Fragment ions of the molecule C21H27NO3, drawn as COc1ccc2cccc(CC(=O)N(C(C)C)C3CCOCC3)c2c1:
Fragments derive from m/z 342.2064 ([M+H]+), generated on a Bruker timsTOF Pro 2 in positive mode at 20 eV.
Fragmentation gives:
large: 144.139 [C8H18NO+]; 171.081 [C12H11O+]; 258.150 [C16H20NO2+]; 342.207 [C21H28NO3+]. medium: 102.092 [C5H12NO+]; 199.077 [C13H11O2+]; 228.102 [C14H14NO2+]; 270.149 [C17H20NO2+]; 300.160 [C18H22NO3+]. small: 72.081 [C4H10N+].
CCS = 183.2
